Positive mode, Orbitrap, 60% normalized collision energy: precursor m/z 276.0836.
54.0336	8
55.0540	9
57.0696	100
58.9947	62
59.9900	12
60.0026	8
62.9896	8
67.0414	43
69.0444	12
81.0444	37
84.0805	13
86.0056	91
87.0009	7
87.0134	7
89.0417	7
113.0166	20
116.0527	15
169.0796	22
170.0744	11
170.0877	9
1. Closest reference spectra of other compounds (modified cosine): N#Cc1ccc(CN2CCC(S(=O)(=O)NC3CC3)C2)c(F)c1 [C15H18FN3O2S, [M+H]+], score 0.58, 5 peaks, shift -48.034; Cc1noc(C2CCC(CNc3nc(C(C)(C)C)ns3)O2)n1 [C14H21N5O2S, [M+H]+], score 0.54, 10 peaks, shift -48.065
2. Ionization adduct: [M+H]+
3. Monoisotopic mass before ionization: 275.0762
4. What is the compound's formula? C10H17N3O2S2
5. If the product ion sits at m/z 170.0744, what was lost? C3H6O2S
6. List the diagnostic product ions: 57.0696 = butyl cation
7. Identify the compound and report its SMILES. CC(C)(C)c1nsc(N2CC(S(C)(=O)=O)C2)n1
8. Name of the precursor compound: 3-tert-butyl-5-(3-methanesulfonylazetidin-1-yl)-1,2,4-thiadiazole
